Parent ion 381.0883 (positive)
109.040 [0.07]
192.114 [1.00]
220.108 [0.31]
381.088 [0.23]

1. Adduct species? [M+H]+
2. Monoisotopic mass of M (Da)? 380.0807
3. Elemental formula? C17H18Cl2N4O2
4. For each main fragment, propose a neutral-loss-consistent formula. 220.108 C11H14N3O2+; 192.114 C10H14N3O+; 109.040 C5H5N2O+
5. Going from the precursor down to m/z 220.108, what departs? C6H5Cl2N
6. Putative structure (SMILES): Cn1nccc1C(=O)N1CCCCC1C(=O)Nc1ccc(Cl)cc1Cl
7. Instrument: Bruker timsTOF Pro 2
8. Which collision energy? 20 eV
9. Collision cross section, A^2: 192.8
